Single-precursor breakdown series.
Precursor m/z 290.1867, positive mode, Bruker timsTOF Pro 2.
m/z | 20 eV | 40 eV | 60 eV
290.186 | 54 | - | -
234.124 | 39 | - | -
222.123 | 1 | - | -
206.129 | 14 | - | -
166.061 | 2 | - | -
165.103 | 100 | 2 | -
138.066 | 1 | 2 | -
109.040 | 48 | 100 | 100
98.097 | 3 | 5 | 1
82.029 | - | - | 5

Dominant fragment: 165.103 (C9H13N2O+) at low energy, 109.040 (C5H5N2O+) at high energy.
What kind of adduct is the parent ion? [M+H-NH3]+
Which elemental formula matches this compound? C16H26N4O2
Top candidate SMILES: Cc1c(C(=O)N(CC(N)=O)C2CCCC2)cnn1C(C)(C)C
